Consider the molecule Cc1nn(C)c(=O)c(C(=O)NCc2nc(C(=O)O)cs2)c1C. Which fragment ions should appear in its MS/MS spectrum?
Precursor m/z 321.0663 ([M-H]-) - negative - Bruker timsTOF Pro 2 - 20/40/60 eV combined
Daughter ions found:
m/e          Height
97.994       0.071
99.002       0.055
111.003      0.177
113.018      1.000
137.072      0.131
249.082      0.331
261.045      0.115
277.076      0.831
Ion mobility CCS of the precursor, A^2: 172.9
